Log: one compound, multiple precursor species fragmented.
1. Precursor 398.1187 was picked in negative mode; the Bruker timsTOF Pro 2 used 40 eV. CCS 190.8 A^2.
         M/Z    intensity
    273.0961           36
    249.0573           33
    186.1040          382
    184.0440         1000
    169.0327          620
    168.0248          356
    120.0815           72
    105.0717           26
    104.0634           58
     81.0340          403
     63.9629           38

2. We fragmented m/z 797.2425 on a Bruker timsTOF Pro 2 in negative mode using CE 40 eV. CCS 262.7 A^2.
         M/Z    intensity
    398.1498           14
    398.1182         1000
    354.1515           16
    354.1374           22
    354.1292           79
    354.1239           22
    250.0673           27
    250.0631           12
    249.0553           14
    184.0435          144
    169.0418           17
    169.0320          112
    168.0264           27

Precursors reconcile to 399.1260 from 398.1187 as [M-H]-, 399.1249 from 797.2425 as [2M-H]-.
Q: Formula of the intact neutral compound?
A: C20H21N3O4S
Q: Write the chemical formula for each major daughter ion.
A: from the [M-H]- precursor, 186.1040 C11H12N3-; 184.0440 C8H10NO2S-; 169.0327 C8H9O2S-; 104.0634 C8H8-; 63.9629 O2S-
Q: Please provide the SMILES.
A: Cc1cc(S(=O)(=O)Nc2ccn(C(C)c3ccccc3)n2)cc(C(=O)O)c1C
